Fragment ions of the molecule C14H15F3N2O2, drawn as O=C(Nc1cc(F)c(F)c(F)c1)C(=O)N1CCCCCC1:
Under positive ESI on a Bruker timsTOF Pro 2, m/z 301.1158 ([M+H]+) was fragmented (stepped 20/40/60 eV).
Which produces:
s (>30%) | 126.092 [C7H12NO+]
m (5-30%) | 83.086 [C6H11+]	98.097 [C6H12N+]
w (<5%) | 301.118 [C14H16F3N2O2+]
Collision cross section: 165.4
